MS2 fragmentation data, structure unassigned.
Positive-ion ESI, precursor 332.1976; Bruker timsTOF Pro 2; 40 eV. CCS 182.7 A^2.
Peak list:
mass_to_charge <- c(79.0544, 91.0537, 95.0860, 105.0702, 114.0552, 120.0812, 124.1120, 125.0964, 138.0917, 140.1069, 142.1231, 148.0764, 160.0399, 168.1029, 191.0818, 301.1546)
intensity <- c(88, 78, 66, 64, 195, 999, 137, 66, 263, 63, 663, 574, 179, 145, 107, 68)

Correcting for [M+H]+, the parent compound comes out at 332.1976 - 1.0073 = 331.1903 Da.
How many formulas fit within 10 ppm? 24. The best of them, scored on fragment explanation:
C11H25N9OS +0.1 ppm, 100%
C18H25N3O3 +2.2 ppm, 100%
C13H23F2N7O -8.7 ppm, 95%
Equal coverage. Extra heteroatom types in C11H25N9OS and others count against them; C18H25N3O3 stands (+2.2 ppm, RDBE 8).
Breaking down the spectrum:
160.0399 C9H6NO2+, loss of C9H20N2O
148.0764 C9H10NO+, loss of C9H16N2O2
142.1231 C8H16NO+, loss of C10H10N2O2
138.0917 C8H12NO+, loss of C10H14N2O2
120.0812 C8H10N+, loss of C10H16N2O3
All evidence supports C18H25N3O3 with the connectivity CNC(=O)c1ccc(CNC(=O)N2CCC3(CCCOC3)C2)cc1.
